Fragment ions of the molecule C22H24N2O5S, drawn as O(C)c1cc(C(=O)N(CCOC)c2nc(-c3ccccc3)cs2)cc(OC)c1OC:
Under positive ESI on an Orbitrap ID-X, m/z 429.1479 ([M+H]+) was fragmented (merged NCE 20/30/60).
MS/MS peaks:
79.0543 (46) = C6H7+
81.0336 (24)
81.0700 (24)
95.0492 (29)
96.0570 (21)
109.0649 (31) = C7H9O+
122.0363 (28) = C7H6O2+
124.0520 (56) = C7H8O2+
139.0755 (93) = C8H11O2+
152.0470 (131) = C8H8O3+
167.0707 (36) = C9H11O3+
185.0812 (55)
195.0655 (1000) = C10H11O4+
